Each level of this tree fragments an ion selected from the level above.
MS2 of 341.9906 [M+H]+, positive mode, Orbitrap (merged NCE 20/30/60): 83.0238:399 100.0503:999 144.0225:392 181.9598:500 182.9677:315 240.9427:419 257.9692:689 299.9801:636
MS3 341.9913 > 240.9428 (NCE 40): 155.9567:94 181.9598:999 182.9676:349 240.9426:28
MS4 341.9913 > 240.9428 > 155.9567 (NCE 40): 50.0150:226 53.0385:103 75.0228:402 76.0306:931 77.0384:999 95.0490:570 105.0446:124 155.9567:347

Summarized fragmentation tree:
C12H13BrN3O2S+ -(C4H7NO2)-> C8H6BrN2S+ -(C2HN2S)-> C6H5Br+
{"formula": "C12H12BrN3O2S", "smiles": "CC(=O)NC1=NN(C(C)=O)C(c2ccc(Br)cc2)S1"}
